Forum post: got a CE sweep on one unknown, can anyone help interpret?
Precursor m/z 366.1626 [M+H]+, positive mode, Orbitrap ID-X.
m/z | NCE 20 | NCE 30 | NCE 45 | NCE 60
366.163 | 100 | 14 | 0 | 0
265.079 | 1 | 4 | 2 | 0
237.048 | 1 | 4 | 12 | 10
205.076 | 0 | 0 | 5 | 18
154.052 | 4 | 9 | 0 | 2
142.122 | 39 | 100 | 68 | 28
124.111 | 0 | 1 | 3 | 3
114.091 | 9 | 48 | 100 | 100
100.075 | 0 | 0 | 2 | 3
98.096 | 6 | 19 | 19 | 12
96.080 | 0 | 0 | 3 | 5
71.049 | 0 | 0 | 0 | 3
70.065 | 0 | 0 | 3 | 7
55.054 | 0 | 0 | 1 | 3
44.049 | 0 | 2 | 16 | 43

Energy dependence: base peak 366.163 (C21H24N3OS+) at low CE -> 114.091 (C6H12NO+) at high CE.
Question: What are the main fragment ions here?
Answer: 237.048 C14H9N2S+; 205.076 C14H9N2+; 142.122 C8H16NO+; 114.091 C6H12NO+; 98.096 C6H12N+; 44.049 C2H6N+
Question: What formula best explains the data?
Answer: C21H23N3OS
Question: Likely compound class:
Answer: Organoheterocyclic compounds > Benzothiazines > Phenothiazines
Question: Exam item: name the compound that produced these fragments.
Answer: periciazine
Question: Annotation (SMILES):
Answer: N#Cc1ccc2c(c1)N(CCCN1CCC(O)CC1)c1ccccc1S2
